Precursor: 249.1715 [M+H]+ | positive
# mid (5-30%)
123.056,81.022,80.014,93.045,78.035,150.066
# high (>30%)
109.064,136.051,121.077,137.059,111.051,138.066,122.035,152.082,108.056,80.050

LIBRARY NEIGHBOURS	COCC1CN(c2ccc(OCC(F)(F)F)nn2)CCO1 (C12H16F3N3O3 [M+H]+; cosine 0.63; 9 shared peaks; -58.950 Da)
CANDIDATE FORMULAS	C13H20N4O (+2.1 ppm), C10H21FN4O2 (-2.5 ppm), C11H25N2O2P (-4.6 ppm); 6 CHNOPSFCl formulas within 10 ppm
FORMULA	C13H20N4O
FRAGMENTS	152.082 C7H10N3O+, 138.066 C6H8N3O+, 137.059 C6H7N3O+, 136.051 C6H6N3O+, 122.035 C5H4N3O+
NAME	3-[4-(cyclopropylmethyl)piperazin-1-yl]-6-methoxypyridazine
SMILES	COc1ccc(N2CCN(CC3CC3)CC2)nn1
INSTRUMENT	Bruker timsTOF Pro 2
COLLISION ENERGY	60 eV
CCS	157.9
